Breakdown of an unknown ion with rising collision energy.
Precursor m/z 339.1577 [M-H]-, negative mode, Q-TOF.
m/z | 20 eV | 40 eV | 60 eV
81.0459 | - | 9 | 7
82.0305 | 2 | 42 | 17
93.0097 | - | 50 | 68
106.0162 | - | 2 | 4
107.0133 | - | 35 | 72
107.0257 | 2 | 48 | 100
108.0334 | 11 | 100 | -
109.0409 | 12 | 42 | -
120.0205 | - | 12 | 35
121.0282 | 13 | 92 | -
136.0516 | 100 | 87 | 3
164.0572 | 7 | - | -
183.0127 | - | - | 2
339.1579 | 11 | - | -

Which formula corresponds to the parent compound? C17H20N6O2
Resolved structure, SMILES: CCC(C)c1ccc(NC(=O)Cn2nnc3c(cnn3C)c2=O)cc1
